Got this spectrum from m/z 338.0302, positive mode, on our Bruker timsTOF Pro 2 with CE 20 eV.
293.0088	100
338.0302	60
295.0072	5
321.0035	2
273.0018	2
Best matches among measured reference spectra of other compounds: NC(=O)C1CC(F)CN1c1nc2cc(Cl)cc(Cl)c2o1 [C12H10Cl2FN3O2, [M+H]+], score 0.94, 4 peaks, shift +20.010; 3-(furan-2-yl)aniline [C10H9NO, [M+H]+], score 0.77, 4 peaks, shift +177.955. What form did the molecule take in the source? [M+H]+. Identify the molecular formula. C14H13BrFN3O. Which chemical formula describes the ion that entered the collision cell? C14H14BrFN3O+. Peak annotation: 293.0088 C13H11BrFN2+. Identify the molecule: (2S,4R)-1-(8-bromoquinolin-2-yl)-4-fluoropyrrolidine-2-carboxamide. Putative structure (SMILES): NC(=O)C1CC(F)CN1c1ccc2cccc(Br)c2n1.
